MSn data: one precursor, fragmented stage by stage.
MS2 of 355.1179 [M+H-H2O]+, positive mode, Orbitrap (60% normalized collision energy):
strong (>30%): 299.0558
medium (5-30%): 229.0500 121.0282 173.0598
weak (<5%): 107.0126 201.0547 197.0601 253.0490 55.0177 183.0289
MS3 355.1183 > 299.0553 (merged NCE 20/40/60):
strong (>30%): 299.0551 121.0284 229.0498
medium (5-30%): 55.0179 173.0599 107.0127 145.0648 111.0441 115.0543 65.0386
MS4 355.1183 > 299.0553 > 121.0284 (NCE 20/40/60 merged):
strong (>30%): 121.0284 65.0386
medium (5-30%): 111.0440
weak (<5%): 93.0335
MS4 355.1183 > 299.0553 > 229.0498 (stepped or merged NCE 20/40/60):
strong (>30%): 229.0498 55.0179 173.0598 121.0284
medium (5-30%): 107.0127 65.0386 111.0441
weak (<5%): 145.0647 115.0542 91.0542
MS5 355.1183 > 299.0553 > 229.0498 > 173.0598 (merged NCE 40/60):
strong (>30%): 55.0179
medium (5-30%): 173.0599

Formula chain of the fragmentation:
C20H19O6+ -(C4H8)-> C16H11O6+ -(C3H2O2)-> C13H9O4+ -(C2O2)-> C11H9O2+
Q: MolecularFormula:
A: C20H20O7
Q: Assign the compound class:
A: Flavonoids / Flavones
Q: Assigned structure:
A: CC(C)(O)CCc1c(O)cc(O)c2c(=O)c(O)c(-c3ccc(O)cc3)oc12
Q: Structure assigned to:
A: Noricaritin
